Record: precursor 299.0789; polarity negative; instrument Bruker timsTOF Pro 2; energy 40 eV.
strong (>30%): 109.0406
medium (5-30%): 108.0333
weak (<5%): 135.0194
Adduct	[M-H]-
Formula	C14H12N4O4
Precursor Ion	C14H11N4O4-
Groups	amide, pyridine, furan
Name	3-[3-(furan-3-yl)-1,2,4-oxadiazol-5-yl]-N-(4-hydroxypyridin-3-yl)propanamide
Smiles	O=C(CCc1nc(-c2ccoc2)no1)Nc1cnccc1O
